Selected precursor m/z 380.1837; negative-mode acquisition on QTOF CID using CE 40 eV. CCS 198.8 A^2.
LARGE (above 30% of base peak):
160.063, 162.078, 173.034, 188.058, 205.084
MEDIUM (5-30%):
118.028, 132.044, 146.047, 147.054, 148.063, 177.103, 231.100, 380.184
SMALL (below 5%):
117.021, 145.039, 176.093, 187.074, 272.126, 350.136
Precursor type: [M-H]-
Top-ranked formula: C19H23N7O2
Which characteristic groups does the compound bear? amide, methoxy, aniline nitrogen, benzene ring, pyrrolidine, imidazole, pyrimidine
Structure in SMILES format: COc1ccccc1N1CCC(NC(=O)CN(C)c2ncnc3nc[nH]c23)C1
Compound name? N-[1-(2-methoxyphenyl)pyrrolidin-3-yl]-2-[methyl(7H-purin-6-yl)amino]acetamide
